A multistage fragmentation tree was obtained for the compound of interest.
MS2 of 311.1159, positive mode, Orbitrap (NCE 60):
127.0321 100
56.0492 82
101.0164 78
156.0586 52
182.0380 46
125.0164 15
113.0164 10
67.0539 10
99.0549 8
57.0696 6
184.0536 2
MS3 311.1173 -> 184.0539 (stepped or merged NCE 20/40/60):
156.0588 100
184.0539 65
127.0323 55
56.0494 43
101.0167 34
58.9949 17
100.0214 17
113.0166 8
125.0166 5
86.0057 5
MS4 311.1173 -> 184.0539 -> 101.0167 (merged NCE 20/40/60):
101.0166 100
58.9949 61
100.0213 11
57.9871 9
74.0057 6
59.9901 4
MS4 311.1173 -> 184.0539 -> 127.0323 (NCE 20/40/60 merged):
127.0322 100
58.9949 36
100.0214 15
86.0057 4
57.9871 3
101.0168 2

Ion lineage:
C13H19N4O3S+ -(C6H9NO2)-> C7H10N3OS+ -(C4H5NO)-> C3H5N2S+
C13H19N4O3S+ -(C6H9NO2)-> C7H10N3OS+ -(C2H3NO)-> C5H7N2S+
- How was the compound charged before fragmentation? [M+H]+
- Formula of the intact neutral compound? C13H18N4O3S
- Proposed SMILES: N1(c2nccs2)CCN(C(=O)NC2CCOCC2)CC1=O
- Proper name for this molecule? N-(oxan-4-yl)-3-oxo-4-(1,3-thiazol-2-yl)piperazine-1-carboxamide
